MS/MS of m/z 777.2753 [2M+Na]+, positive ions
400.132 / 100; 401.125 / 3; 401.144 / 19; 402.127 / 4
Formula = C19H19N7S
Instrument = Bruker timsTOF Pro 2
Collision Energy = 20 eV
Ccs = 285.4
